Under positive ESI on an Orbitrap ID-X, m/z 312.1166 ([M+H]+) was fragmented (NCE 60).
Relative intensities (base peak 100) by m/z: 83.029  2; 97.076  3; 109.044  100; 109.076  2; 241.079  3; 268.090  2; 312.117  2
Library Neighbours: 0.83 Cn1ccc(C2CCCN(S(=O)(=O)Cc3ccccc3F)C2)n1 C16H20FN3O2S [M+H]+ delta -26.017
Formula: C14H18FN3O2S
Fragments: 109.044 C7H6F+; 97.076 C5H9N2+
Diagnostic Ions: 109.044 = fluorobenzyl
Rdbe: 7
Smiles: S(=O)(=O)(Cc1cccc(F)c1)NCCn1nc(C)cc1C
